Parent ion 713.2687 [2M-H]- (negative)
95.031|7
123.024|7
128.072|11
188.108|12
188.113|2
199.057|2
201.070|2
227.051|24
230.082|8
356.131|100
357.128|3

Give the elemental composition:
C20H20FNO4
Elucidated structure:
O=C(O)C1CCN(C(=O)c2ccccc2OCc2ccc(F)cc2)CC1
Which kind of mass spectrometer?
Bruker timsTOF Pro 2
Energy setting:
60 eV
Collision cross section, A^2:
261.1
